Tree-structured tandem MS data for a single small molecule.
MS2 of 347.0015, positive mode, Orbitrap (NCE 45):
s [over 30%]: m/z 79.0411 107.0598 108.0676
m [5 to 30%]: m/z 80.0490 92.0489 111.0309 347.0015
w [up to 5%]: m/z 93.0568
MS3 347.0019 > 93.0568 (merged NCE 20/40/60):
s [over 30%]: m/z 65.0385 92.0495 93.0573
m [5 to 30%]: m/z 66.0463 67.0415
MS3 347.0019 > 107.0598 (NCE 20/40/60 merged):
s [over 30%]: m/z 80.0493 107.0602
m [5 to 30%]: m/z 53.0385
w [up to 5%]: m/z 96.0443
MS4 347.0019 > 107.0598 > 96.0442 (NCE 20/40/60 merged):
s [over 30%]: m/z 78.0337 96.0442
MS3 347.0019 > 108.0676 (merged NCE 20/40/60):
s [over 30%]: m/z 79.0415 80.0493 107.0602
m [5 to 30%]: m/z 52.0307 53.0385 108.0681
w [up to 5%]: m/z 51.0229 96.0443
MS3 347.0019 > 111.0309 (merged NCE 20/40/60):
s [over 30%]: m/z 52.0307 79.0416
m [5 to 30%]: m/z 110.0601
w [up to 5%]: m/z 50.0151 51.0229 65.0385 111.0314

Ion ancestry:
C13H13Cl2N2O3S+ -(C7H6Cl2NO3S)-> C6H7N+
C13H13Cl2N2O3S+ -(C7H6Cl2O3S)-> C6H7N2+
C13H13Cl2N2O3S+ -(C7H5Cl2O3S)-> C6H8N2+
Ionization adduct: [M+H]+. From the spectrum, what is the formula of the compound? C13H12Cl2N2O3S. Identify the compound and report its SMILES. COc1c(S(=O)(=O)NCc2cccnc2)ccc(Cl)c1Cl.
